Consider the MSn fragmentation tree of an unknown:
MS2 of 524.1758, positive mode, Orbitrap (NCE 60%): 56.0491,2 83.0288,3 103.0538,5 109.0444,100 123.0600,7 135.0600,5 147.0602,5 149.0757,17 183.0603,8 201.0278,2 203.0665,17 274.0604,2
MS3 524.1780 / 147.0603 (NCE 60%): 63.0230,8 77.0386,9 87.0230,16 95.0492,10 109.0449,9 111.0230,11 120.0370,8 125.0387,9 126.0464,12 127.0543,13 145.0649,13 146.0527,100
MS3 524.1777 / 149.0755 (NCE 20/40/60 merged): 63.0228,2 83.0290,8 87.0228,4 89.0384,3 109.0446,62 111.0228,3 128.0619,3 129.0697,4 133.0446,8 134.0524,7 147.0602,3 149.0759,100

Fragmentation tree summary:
C28H28ClF5NO+, minus C18H20ClF4NO gives C10H8F+
C28H28ClF5NO+, minus C18H18ClF4NO gives C10H10F+
1. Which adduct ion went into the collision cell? [M+H]+
2. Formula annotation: C28H27ClF5NO
3. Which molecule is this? Penfluridol
4. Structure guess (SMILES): OC1(c2ccc(Cl)c(C(F)(F)F)c2)CCN(CCCC(c2ccc(F)cc2)c2ccc(F)cc2)CC1
